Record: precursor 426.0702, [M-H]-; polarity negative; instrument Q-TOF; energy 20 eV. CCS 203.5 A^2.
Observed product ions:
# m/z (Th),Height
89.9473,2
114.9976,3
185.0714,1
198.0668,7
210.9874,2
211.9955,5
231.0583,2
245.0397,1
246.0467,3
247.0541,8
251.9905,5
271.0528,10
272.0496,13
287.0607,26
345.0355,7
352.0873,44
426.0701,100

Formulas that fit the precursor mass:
C11H19F2NO14 (+0.3 ppm), C19H17N5O3S2 (+0.5 ppm), C12H15F6N3O7 (-9.2 ppm); 261 CHNOPSFCl formulas within 10 ppm
Elemental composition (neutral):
C19H17N5O3S2
Deduced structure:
Cc1ccc(-c2cc(NC(=O)CSc3nnc(NCc4ccco4)s3)on2)cc1
